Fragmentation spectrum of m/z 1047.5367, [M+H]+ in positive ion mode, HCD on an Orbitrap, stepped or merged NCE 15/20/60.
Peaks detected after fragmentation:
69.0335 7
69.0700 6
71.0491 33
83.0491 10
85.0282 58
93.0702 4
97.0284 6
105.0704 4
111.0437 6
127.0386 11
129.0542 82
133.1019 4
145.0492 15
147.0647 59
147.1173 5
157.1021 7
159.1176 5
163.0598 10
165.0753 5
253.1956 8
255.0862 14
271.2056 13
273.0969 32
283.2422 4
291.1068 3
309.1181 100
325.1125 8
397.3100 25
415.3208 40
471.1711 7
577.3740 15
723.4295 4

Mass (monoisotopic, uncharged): 1046.5298. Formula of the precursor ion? C51H83O22+. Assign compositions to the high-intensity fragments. 309.1181 C12H21O9+; 147.0647 C6H11O4+; 129.0542 C6H9O3+. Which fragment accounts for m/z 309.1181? C12H21O9+. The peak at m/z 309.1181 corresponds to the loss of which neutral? C39H62O13. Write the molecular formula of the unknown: C51H82O22. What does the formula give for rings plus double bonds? 11. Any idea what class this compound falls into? Lipids and lipid-like molecules / Steroids and steroid derivatives. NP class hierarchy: Terpenoids > Steroids. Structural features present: alcohol; glycoside; steroid-type tetracycle. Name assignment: Zingiberen newsaponin. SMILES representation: CC1CCC2(OC1)OC1CC3C4CC=C5CC(OC6OC(CO)C(OC7OC(CO)C(O)C(OC8OC(CO)C(O)C(O)C8O)C7O)C(O)C6OC6OC(C)C(O)C(O)C6O)CCC5(C)C4CCC3(C)C1C2C. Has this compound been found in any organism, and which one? Balanites aegyptiaca, Dioscorea zingiberensis, Dioscorea villosa and 1 more.
